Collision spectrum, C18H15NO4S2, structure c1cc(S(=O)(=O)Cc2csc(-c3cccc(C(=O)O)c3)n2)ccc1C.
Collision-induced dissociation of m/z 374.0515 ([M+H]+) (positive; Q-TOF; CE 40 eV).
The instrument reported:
mass_to_charge = np.array([218.028, 139.022, 148.040, 70.996, 130.030, 111.027, 147.027])
RelativeIntensity = np.array([100, 19, 11, 8, 3, 2, 2])
Collision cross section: 188.6
